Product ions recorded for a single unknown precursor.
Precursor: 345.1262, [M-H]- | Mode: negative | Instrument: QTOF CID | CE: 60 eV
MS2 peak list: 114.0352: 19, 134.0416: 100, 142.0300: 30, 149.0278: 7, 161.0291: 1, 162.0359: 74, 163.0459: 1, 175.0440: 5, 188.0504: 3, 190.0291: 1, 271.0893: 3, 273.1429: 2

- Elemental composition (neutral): C18H19FN2O4
- Structure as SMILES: O=C(O)CCC1CCCN(C(=O)c2cc(=O)[nH]c3cc(F)ccc23)C1
- Structure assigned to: 3-[1-(7-fluoro-2-oxo-1,2-dihydroquinoline-4-carbonyl)piperidin-3-yl]propanoic acid
